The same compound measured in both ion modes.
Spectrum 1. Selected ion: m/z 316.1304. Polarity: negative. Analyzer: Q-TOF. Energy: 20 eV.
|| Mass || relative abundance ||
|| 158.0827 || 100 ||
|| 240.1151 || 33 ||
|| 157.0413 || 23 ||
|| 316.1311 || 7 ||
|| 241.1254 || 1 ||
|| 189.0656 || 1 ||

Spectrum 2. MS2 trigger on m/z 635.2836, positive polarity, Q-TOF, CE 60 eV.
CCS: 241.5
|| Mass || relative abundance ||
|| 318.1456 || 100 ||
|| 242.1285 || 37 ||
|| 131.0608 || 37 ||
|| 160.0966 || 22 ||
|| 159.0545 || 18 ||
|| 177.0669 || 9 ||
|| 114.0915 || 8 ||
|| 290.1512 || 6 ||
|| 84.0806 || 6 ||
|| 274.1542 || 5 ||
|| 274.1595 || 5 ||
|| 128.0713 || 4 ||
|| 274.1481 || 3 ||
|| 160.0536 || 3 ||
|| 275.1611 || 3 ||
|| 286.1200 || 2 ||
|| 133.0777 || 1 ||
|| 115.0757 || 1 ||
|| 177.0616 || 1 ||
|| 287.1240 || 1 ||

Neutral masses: 317.1377 from 316.1304 as [M-H]-; 317.1382 from 635.2836 as [2M+H]+.
1. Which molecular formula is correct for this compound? C16H19N3O4
2. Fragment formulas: from the [M-H]- precursor, 240.1151 C14H14N3O-; 158.0827 C7H12NO3-; 157.0413 C9H5N2O-
3. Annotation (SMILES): COCC1(C(=O)O)CCCN1C(=O)Cc1c[nH]c2ncccc12
